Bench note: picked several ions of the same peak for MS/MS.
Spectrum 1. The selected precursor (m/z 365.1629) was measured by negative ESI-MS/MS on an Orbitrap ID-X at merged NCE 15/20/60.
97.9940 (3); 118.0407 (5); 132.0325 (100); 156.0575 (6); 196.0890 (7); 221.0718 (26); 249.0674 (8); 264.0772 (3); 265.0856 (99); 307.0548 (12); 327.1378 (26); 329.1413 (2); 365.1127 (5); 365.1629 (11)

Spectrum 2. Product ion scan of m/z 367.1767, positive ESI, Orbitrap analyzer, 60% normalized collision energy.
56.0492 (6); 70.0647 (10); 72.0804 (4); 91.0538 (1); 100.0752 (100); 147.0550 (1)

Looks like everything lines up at 366.1702 from 365.1629 as [M-H]-, 366.1694 from 367.1767 as [M+H]+ neutral.
FORMULA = C20H22N4O3
FRAGMENTS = from the [M-H]- precursor, 264.0772 C15H10N3O2-, 249.0674 C15H9N2O2-, 132.0325 C7H4N2O-
SMILES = c1cccc(CNC(=O)Nc2ccc3onc(CN4CCOCC4)c3c2)c1
